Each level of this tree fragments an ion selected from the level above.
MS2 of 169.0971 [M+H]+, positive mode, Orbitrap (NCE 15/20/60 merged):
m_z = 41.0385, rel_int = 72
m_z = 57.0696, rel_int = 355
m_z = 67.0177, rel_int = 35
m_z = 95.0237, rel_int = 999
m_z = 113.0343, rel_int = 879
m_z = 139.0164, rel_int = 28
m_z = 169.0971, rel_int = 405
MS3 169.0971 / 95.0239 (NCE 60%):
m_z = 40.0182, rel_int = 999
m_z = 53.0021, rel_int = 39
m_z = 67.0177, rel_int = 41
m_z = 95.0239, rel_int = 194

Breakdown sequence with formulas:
C8H13N2O2+, minus C4H10O gives C4H3N2O+
{"formula": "C8H12N2O2", "smiles": "CC(C)Cn1nccc1C(=O)O", "name": "1-ISOBUTYL-1H-PYRAZOLE-5-CARBOXYLIC ACID"}
